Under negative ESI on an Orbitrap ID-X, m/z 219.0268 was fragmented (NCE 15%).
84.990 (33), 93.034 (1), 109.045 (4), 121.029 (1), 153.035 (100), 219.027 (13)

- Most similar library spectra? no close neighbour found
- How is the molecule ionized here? [M-H]-
- exact_mass_neutral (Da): 220.0347
- Neutral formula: C9H7F3O3
- Write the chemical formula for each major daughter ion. 153.035 C8H6FO2-; 84.990 CF3O-
- Identify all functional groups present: carboxylic acid, benzene ring, trifluoromethyl
- Molecule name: 4-[(TRIFLUOROMETHOXY)METHYL]BENZOIC ACID
- SMILES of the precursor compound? O=C(O)c1ccc(COC(F)(F)F)cc1
